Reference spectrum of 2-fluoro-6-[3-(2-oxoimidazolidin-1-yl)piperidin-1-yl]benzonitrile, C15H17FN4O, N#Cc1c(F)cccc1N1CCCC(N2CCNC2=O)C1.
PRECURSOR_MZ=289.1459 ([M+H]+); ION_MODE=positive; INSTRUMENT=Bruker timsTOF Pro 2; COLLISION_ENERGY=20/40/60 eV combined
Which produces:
147.036 15 C8H4FN2+
149.051 14 C8H6FN2+
175.068 10 C10H8FN2+
185.064 10 C12H8FN+
186.071 16 C12H9FN+
187.069 9 C11H8FN2+
203.099 100 C12H12FN2+
289.147 50 C15H18FN4O+
